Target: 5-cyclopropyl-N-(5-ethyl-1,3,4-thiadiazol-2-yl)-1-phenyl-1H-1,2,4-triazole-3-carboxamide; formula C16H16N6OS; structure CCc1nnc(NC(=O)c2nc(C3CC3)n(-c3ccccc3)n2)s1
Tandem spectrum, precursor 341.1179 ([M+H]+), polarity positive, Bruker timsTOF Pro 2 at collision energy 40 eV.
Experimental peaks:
77.039 10 C6H5+
89.039 5
91.055 3
113.017 3 C4H5N2S+
117.045 30
119.061 2
144.081 12
145.040 7
156.023 12 C5H6N3OS+
170.072 11 C10H8N3+
186.103 40 C11H12N3+
212.083 100 C12H10N3O+
